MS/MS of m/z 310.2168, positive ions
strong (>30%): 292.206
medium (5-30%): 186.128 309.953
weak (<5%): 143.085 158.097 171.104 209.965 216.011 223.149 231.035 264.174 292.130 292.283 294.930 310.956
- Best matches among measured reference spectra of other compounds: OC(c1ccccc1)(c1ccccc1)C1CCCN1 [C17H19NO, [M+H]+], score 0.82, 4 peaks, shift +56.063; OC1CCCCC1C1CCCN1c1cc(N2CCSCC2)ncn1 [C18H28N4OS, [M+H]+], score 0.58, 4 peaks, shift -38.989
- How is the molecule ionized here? [M+H]+
- Candidate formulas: C13H29ClFN5 (-0.1 ppm), C21H27NO (+0.8 ppm), C11H25F2N7O (+2.1 ppm), C18H28FNO2 (-2.9 ppm); 5 CHNOPSFCl formulas within 5 ppm
- Candidate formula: C21H27NO
- Which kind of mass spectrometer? Orbitrap ID-X
- CE: NCE 30
